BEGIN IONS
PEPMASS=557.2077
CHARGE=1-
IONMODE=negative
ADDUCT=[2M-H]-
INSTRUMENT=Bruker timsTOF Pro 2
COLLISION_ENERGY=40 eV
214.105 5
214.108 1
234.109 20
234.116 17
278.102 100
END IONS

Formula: C12H16F3NO3. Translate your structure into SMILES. O=C(O)C1CC1C(=O)NC(C1CCCC1)C(F)(F)F.
